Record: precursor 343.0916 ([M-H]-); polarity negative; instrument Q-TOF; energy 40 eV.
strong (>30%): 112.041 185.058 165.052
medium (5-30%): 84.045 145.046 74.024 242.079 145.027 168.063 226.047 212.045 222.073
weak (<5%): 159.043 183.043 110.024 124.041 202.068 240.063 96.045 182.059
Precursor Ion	C15H14F3N2O4-
Diagnostic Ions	74.024 = glycinate
Formula	C15H15F3N2O4
Smiles	CN1C(=O)CC(C(=O)NCC(=O)O)C1c1ccc(C(F)(F)F)cc1
